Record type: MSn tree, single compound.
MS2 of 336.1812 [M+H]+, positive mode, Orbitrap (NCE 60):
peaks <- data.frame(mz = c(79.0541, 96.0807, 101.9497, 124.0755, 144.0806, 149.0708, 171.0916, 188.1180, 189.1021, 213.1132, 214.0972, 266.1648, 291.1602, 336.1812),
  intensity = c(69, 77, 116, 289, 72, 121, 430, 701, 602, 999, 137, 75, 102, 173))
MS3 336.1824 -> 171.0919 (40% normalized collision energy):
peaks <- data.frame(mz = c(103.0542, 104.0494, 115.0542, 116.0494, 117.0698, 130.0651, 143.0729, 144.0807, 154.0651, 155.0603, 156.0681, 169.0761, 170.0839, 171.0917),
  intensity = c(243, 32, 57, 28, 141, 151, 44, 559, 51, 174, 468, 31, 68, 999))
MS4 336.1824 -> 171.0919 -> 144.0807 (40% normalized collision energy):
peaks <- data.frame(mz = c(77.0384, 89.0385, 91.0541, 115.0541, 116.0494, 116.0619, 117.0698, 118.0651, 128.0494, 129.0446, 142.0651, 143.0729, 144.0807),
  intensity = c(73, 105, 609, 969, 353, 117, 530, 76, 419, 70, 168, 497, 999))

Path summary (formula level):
C19H22N5O+ -(C8H11N3O)-> C11H11N2+ -(CHN)-> C10H10N+
Formula: C19H21N5O
Smiles: Cc1cc(C)c2nc(Nc3nc(=O)c4c([nH]3)CCCC4)nc(C)c2c1
Name: 2-[(4,6,8-trimethylquinazolin-2-yl)amino]-3,4,5,6,7,8-hexahydroquinazolin-4-one
